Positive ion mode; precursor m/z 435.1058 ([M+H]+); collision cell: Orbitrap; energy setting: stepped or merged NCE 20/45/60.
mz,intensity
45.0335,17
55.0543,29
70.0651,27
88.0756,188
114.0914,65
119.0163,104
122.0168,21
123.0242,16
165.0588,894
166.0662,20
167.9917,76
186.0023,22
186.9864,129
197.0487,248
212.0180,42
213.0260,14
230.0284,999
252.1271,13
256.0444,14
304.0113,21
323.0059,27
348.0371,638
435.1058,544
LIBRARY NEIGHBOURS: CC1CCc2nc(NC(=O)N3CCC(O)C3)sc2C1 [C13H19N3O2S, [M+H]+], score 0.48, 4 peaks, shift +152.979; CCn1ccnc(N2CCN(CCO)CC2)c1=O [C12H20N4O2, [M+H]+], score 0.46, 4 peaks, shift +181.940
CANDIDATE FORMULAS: C12H22Cl2F2N8OS (+0.7 ppm), C17H23FN2O6S2 (+0.8 ppm), C17H26ClF3O3S2 (+4.9 ppm); 154 CHNOPSFCl formulas within 5 ppm
FORMULA: C17H23FN2O6S2
NEUTRAL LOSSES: C4H9NO (morpholine) to 348.0371
CLASS: Benzenoids > Benzene and substituted derivatives > Benzoic acids and derivatives
SMILES: O=S(=O)(c1ccc(F)c(C(=O)NCCN2CCOCC2)c1)C1CCS(=O)(=O)C1
